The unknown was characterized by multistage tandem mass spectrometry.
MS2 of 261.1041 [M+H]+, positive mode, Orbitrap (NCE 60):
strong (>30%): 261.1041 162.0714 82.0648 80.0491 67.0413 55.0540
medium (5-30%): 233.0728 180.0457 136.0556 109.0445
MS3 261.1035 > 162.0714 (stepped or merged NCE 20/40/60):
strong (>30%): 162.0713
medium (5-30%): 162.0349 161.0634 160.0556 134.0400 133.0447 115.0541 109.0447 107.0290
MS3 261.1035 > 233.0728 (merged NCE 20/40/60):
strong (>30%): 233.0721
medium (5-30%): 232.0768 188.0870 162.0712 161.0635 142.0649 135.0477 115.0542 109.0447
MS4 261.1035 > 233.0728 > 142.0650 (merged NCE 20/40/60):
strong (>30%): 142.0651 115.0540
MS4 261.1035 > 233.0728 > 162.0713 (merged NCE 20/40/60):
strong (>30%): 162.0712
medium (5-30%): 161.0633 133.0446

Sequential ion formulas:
C14H14FN2O2+ -(C2H4)-> C12H10FN2O2+
{"formula": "C14H13FN2O2", "smiles": "Cc1cc(F)c(C(=O)O)cc1-n1cnc(C2CC2)c1"}
